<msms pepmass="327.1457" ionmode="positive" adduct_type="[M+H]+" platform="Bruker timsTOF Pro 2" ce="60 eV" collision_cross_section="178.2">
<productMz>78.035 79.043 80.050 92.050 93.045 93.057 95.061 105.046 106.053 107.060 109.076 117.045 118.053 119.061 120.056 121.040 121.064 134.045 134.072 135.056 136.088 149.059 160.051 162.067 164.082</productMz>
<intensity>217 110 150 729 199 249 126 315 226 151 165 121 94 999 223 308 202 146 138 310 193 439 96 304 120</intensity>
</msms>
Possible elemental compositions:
C17H18N4O3 (+1.6 ppm), C12H19ClN8O (+4.3 ppm), C14H22N4O3S (-8.7 ppm); 46 CHNOPSFCl formulas within 10 ppm
Q: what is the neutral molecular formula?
C17H18N4O3
Can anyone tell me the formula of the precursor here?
C17H19N4O3+
Key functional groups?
methoxy; urea; benzene ring; furan; pyrazole
Q: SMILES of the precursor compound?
COc1cccc(CNC(=O)Nc2cc(-c3ccco3)nn2C)c1
Give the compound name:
3-[3-(furan-2-yl)-1-methyl-1H-pyrazol-5-yl]-1-[(3-methoxyphenyl)methyl]urea
